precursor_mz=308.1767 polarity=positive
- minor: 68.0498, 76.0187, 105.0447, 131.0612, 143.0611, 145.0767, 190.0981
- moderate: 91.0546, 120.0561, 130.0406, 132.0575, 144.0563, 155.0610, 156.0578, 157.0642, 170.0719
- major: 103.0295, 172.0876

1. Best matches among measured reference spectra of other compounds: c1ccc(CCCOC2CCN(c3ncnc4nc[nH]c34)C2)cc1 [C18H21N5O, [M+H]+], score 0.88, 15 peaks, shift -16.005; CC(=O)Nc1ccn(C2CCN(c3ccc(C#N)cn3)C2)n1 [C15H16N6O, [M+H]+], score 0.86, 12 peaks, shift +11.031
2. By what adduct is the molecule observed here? [M+H]+
3. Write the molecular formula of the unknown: C19H21N3O
4. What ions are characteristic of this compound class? 91.0546 = benzyl/tropylium
5. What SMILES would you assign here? N#Cc1ccc(N2CCC(OCCCc3ccccc3)C2)nc1
6. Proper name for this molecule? 6-[3-(3-phenylpropoxy)pyrrolidin-1-yl]pyridine-3-carbonitrile
7. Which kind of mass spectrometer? Bruker timsTOF Pro 2
8. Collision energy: 40 eV
9. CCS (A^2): 172.3
